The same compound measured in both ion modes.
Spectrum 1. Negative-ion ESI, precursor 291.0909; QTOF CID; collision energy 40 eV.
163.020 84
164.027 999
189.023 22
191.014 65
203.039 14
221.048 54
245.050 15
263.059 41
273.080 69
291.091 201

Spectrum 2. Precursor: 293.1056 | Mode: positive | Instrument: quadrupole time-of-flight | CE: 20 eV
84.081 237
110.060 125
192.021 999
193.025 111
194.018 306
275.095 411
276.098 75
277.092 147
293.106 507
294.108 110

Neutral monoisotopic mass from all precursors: 292.0982 from 291.0909 as [M-H]-; 292.0983 from 293.1056 as [M+H]+.
Which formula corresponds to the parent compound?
C15H17ClN2O2
Main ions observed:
from the [M-H]- precursor, 273.080 C15H14ClN2O-; 263.059 C13H12ClN2O2-; 221.048 C11H10ClN2O-; 164.027 C9H7ClN-
Top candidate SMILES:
Cc1[nH]c2ccc(Cl)cc2c1C(=O)N1CCC(C)(O)C1
